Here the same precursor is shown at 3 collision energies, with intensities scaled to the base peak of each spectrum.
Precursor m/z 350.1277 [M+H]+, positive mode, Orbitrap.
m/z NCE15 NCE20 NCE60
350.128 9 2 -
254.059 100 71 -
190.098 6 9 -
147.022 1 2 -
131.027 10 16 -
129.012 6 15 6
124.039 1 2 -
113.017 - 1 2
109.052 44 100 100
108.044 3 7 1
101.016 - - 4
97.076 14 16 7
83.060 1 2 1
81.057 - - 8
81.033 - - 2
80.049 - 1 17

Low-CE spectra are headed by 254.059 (C10H12N3O3S+); high-CE spectra are headed by 109.052 (C6H7NO+).
{"formula": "C15H19N5O3S", "smiles": "Cc1cc(C)n(C(CNS(=O)(=O)c2cn(C)cn2)c2ccco2)n1"}
